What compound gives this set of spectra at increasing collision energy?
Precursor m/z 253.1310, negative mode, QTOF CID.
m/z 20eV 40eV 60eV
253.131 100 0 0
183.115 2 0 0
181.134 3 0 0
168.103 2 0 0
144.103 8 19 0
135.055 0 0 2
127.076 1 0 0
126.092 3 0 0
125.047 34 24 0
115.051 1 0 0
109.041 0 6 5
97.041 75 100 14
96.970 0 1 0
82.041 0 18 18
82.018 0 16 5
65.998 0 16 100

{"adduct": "[M-H]-", "fragments": "144.103 C7H14NO2-, 125.047 C4H5N4O-, 82.041 C3H4N3-", "formula": "C11H18N4O3", "smiles": "CCC(CC)(CC(=O)O)NC(=O)c1cn(C)nn1"}
